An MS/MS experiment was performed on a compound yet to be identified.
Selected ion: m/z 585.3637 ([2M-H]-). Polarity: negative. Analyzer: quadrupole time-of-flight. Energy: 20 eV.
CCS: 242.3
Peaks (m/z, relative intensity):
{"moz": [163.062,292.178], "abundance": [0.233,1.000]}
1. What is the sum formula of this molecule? C14H23N5O2
2. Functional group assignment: methoxy; urea; piperidine
3. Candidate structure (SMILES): COC1(C)CCCN(C(=O)NCc2nc(C3CC3)n[nH]2)C1
4. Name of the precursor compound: N-[(3-cyclopropyl-1H-1,2,4-triazol-5-yl)methyl]-3-methoxy-3-methylpiperidine-1-carboxamide
